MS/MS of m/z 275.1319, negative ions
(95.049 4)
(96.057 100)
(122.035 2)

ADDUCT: [M-H]-
CANDIDATE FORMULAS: C14H17FN4O (+1.9 ppm), C14H25FS2 (+3.6 ppm), C12H22FN2O2P (-4.0 ppm), C9H17F5N4 (+6.7 ppm); 16 CHNOPSFCl formulas within 10 ppm
FORMULA: C14H17FN4O
FRAGMENTS: 96.057 C4H6N3-
GROUPS: amide; benzene ring; aryl fluoride
SMILES: N(C(=O)Cc1nc(C)n[nH]1)C(C)c1ccc(F)c(C)c1
NAME: N-[(1R)-1-(4-fluoro-3-methylphenyl)ethyl]-2-(3-methyl-1H-1,2,4-triazol-5-yl)acetamide
INSTRUMENT: Bruker timsTOF Pro 2
COLLISION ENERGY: 40 eV
CCS: 168.5
